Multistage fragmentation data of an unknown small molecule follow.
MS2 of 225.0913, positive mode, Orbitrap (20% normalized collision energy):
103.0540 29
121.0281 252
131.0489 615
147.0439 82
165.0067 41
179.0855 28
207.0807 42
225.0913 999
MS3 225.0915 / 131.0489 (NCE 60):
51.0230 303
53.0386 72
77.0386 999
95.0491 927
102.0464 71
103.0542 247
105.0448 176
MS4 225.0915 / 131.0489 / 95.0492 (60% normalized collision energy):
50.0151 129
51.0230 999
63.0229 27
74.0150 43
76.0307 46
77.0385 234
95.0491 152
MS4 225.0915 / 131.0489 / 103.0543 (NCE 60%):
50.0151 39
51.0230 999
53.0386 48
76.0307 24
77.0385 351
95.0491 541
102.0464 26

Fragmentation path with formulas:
C15H13O2+, minus C6H6O gives C9H7O+, minus C3 gives C6H7O+
C15H13O2+, minus C6H6O gives C9H7O+, minus CO gives C8H7+
1. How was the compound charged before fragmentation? [M+H]+
2. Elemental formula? C15H12O2
3. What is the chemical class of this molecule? Linear 1,3-diarylpropanoids / Chalcones and dihydrochalcones
4. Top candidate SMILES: C(=Cc1ccccc1)C(=O)c1ccc(O)cc1
5. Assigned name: 4'-Hydroxychalcone
